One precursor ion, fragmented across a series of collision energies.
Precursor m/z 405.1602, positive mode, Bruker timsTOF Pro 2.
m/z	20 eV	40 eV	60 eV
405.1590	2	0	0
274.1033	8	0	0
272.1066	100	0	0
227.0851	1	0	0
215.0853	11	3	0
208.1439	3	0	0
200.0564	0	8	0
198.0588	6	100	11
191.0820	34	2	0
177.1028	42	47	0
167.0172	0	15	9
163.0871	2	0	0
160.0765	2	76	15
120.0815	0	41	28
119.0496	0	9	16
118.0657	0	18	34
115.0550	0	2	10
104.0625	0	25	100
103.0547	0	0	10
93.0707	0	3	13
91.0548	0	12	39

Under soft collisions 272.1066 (C11H18N3O3S+) leads; under hard collisions 104.0625 (C8H8+) leads.
adduct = [M+H]+
fragments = 272.1066 C11H18N3O3S+; 198.0588 C9H12NO2S+; 191.0820 C10H11N2O2+; 177.1028 C10H13N2O+; 167.0172 C8H7O2S+; 160.0765 C10H10NO+; 120.0815 C8H10N+; 119.0496 C8H7O+
formula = C19H24N4O4S
smiles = CNS(=O)(=O)Cc1ccc(CNC(=O)CNC(=O)NCc2ccccc2)cc1
